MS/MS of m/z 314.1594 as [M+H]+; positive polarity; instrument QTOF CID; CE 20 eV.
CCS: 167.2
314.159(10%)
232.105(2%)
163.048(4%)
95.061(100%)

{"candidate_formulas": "C14H18F3N5 (+2.2 ppm), C11H19N7O4 (+7.3 ppm), C11H22F3N5S (-8.6 ppm), C11H27N3O3S2 (+8.7 ppm); 24 CHNOPSFCl formulas within 10 ppm", "formula": "C14H18F3N5", "fragments": "163.048 C6H6F3N2+; 95.061 C5H7N2+", "rdbe": "7", "smiles": "Cn1cc(CN(Cc2nccn2CC(F)(F)F)C2CC2)cn1"}
